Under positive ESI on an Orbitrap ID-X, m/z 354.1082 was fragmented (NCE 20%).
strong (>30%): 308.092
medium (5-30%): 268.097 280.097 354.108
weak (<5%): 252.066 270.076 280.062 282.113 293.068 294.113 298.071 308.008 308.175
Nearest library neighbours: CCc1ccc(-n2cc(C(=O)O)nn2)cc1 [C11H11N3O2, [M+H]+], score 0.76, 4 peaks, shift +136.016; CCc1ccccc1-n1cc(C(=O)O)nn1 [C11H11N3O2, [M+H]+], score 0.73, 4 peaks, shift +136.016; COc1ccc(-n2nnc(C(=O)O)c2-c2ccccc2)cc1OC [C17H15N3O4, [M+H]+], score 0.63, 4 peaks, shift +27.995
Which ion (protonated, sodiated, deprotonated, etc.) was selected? [M+H]+
What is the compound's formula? C18H15N3O5
Candidate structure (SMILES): COc1cccc(-c2c(C(=O)O)nnn2-c2ccc3c(c2)OCCO3)c1
Substance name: 1-(2,3-dihydro-1,4-benzodioxin-6-yl)-5-(3-methoxyphenyl)-1H-1,2,3-triazole-4-carboxylic acid
